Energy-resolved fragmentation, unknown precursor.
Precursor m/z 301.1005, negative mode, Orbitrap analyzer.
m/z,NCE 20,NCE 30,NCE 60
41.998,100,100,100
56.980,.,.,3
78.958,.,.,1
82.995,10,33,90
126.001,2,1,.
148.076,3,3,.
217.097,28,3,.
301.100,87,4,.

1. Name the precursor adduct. [M-H]-
2. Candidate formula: C16H18N2O2S
3. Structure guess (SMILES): Cc1ccc(C(=O)NCCNC(=O)c2cccs2)cc1C
